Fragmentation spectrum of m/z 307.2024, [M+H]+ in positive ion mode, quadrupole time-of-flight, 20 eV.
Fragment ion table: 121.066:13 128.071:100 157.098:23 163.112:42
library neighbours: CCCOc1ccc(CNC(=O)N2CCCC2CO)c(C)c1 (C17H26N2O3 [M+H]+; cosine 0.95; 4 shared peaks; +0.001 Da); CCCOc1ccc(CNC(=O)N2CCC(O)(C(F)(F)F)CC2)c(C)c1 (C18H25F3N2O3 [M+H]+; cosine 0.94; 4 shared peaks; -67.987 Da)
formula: C17H26N2O3
smiles: CCCOc1ccc(CNC(=O)N(C)C2CCOC2)c(C)c1
